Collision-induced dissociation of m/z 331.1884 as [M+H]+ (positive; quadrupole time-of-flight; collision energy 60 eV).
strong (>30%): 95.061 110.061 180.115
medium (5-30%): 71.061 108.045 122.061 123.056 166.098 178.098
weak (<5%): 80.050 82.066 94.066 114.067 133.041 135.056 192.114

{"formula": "C16H22N6O2", "smiles": "CN(C)c1nc(O)cc(C2CCN(C(=O)Cc3ccn(C)n3)C2)n1"}
